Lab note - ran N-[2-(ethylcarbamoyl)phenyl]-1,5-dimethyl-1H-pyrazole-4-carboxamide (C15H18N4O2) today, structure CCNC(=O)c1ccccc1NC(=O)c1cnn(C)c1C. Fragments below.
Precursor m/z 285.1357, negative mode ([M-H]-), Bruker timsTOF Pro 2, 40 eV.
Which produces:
strong (>30%): 95.061 [C5H7N2-]
medium (5-30%): 92.051 [C6H6N-] 116.051 [C8H6N-] 161.037 [C8H5N2O2-] 183.044 214.099 [C12H12N3O-] 224.084 [C13H10N3O-] 237.078 [C13H9N4O-] 239.094 [C13H11N4O-]
weak (<5%): 80.037 [C4H4N2-] 189.068 [C10H9N2O2-] 199.089 [C12H11N2O-]
CCS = 170.1
